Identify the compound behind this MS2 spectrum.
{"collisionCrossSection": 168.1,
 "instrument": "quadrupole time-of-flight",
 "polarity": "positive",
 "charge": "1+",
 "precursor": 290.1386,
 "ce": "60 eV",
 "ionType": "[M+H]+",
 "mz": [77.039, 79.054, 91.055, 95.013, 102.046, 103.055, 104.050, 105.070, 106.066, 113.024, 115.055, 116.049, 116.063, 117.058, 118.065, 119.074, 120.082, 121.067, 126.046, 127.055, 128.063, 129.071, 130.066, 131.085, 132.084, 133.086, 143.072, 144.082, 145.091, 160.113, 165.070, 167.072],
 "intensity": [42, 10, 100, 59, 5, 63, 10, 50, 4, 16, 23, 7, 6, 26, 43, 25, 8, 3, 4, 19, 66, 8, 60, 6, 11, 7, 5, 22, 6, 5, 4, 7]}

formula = C16H19NO4
smiles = CC1CN(C(=O)C2(C(=O)O)CC2)CC(c2ccccc2)O1
